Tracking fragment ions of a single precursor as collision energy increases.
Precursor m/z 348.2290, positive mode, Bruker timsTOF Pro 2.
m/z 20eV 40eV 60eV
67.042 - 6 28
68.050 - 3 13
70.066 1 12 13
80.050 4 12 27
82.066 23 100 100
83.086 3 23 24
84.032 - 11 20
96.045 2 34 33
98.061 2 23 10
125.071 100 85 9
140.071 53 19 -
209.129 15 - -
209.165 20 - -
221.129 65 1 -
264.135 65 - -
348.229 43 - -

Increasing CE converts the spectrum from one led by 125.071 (C6H9N2O+) to one led by 82.066 (C5H8N+).
Adduct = [M+H]+
Fragments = 264.135 C13H18N3O3+; 221.129 C12H17N2O2+; 209.165 C12H21N2O+; 209.129 C11H17N2O2+; 140.071 C7H10NO2+; 125.071 C6H9N2O+; 98.061 C5H8NO+; 96.045 C5H6NO+
Formula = C19H29N3O3
Smiles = C=C(C)C(C)(C)C(=O)N1CC2C(C1)C2NC(=O)CC(=O)NCC1CC1
